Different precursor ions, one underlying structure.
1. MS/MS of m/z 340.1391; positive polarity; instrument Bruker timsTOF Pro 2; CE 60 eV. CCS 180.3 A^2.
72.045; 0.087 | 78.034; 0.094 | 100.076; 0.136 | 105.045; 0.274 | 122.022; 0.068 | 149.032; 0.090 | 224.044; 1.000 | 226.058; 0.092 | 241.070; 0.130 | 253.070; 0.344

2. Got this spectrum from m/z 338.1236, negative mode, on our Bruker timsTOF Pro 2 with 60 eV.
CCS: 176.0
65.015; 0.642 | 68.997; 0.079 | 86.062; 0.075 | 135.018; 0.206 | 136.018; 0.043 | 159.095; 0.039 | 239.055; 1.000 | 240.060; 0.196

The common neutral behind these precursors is 339.1318 from 340.1391 as [M+H]+, 339.1309 from 338.1236 as [M-H]-.
FORMULA: C15H16F3N5O
FRAGMENTS: from the [M+H]+ precursor, 253.070 C11H8F3N4+, 241.070 C10H8F3N4+, 224.044 C10H5F3N3+, 100.076 C5H10NO+, 78.034 C5H4N+
SMILES: CN(C)C(=O)CCNc1cc(C(F)(F)F)nc(-c2cccnc2)n1
